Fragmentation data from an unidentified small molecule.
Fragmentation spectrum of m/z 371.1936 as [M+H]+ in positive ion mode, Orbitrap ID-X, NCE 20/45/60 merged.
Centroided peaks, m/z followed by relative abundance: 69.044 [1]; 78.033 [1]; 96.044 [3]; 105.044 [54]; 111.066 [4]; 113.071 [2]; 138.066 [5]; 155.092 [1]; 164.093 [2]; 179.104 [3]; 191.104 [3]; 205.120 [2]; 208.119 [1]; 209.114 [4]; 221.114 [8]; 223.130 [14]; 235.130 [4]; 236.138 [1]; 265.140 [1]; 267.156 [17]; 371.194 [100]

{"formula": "C17H22N8O2", "smiles": "C(=NNc1nc(N2CCOCC2)nc(N2CCOCC2)n1)c1ccccn1"}
